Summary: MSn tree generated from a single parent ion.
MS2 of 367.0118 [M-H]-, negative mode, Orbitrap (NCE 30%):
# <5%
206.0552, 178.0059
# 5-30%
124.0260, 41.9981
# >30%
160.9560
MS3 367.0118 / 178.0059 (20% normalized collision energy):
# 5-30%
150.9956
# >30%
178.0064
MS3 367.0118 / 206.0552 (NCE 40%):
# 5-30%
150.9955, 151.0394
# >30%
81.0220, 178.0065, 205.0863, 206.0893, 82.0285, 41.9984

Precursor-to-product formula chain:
C13H9Cl2N6O3-, minus C4H4ClN5O2 gives C9H5ClNO-
C13H9Cl2N6O3-, minus C6H3Cl2O gives C7H6N6O2-
Formula: C13H10Cl2N6O3
Smiles: O=C(NCc1nn[nH]n1)c1cc(COc2c(Cl)cccc2Cl)on1
